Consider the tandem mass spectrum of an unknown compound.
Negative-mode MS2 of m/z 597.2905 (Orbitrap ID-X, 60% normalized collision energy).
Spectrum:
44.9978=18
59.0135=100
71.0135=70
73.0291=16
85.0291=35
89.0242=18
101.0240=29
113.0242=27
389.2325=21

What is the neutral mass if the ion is [M+HCOO]-? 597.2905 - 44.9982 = 552.2923 Da.
5 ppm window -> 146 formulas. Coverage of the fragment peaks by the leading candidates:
C34H40N4OS 0.0 ppm, 100%
C28H39F3N4O4 -0.1 ppm, 100%
C26H36N10O4 +0.4 ppm, 100%
C30H45FO6S +0.4 ppm, 100%
C29H44O10 -2.1 ppm, 100%
Rather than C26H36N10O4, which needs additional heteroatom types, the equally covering C29H44O10 is selected (-2.1 ppm, RDBE 8).
Product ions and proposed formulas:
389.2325 C23H33O5-, loss of C7H12O7
113.0242 C5H5O3-, loss of C25H40O9; hexuronic-acid or hexose ring fragment
101.0240 C4H5O3-, loss of C26H40O9
85.0291 C4H5O2-, loss of C26H40O10
71.0135 C3H3O2-, loss of C27H42O10
59.0135 C2H3O2-, loss of C28H42O10; acetate or sugar cross-ring ion
44.9978 CHO2-, loss of C29H44O10
It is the C29H44O10 compound drawn as CC12CCC(OC3OC(CO)C(O)C(O)C3O)CC1(O)CCC1C2CCC2(C)C(C3=CC(=O)OC3)CCC12O.
Closely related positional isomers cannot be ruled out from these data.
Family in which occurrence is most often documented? Apocynaceae
